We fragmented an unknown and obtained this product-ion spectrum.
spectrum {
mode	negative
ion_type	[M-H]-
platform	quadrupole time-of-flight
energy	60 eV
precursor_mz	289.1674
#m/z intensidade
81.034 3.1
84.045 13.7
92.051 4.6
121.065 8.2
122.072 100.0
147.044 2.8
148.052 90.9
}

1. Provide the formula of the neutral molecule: C15H22N4O2
2. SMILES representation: CC(C)C(C(=O)Nc1cc(C2CC2)n[nH]1)N1CCCC1=O
